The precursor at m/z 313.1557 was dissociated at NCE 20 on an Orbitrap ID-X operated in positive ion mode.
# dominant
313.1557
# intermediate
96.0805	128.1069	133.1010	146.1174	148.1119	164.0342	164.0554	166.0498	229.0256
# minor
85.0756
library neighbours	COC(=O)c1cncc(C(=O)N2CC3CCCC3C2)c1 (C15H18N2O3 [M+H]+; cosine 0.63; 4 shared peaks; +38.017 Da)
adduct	[M+H]+
formula	C18H20N2O3
fragments	166.0498 C8H8NO3+, 164.0342 C8H6NO3+, 148.1119 C10H14N+, 133.1010 C10H13+
smiles	Cc1ncc(C(=O)O)cc1C(=O)NCc1ccc(C(C)C)cc1
name	6-methyl-5-({[4-(propan-2-yl)phenyl]methyl}carbamoyl)pyridine-3-carboxylic acid
